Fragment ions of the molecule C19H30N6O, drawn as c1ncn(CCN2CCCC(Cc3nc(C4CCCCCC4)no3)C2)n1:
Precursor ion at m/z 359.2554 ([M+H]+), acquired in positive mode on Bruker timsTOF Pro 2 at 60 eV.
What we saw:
{"peakList": [[79.0550,83,"C6H7+"],[81.0708,69,"C6H9+"],[82.0656,36,"C5H8N+"],[96.0812,36,"C6H10N+"],[108.0811,39,"C7H10N+"],[109.0887,51,"C7H11N+"],[110.0970,45,"C7H12N+"],[122.0970,33,"C8H12N+"],[123.0918,30,"C7H11N2+"],[124.1127,100,"C8H14N+"],[152.1075,71],[194.1290,46,"C10H16N3O+"]]}
